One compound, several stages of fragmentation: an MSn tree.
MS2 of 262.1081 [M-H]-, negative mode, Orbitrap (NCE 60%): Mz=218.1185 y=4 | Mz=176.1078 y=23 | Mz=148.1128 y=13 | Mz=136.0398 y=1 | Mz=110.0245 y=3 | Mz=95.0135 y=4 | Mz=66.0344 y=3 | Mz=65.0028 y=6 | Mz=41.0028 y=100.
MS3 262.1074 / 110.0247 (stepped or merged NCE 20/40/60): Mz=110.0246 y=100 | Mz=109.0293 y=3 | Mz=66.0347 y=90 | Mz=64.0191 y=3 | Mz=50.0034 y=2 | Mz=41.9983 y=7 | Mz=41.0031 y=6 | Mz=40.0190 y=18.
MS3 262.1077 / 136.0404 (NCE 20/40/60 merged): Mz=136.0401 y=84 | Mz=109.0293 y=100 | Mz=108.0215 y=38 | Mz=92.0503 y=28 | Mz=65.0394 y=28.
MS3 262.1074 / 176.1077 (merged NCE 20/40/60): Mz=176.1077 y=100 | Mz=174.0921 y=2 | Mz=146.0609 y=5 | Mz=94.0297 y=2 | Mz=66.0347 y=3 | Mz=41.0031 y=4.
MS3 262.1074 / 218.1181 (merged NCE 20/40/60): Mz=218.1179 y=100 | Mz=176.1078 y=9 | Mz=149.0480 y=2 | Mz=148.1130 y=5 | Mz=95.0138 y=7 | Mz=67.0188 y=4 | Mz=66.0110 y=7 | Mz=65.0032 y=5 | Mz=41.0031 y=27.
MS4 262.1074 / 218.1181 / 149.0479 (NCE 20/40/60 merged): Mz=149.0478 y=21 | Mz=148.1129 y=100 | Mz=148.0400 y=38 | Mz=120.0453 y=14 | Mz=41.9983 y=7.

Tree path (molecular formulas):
C14H16NO4-, minus C9H12O2 gives C5H4NO2-
C14H16NO4-, minus C7H10O2 gives C7H6NO2-
C14H16NO4-, minus C3H2O3 gives C11H14NO-
C14H16NO4-, minus CO2 gives C13H16NO2-, minus C5H9 gives C8H7NO2-
{"formula": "C14H17NO4", "smiles": "O=C(O)c1ccc(C(=O)N2CC3CCCCC3C2)o1"}
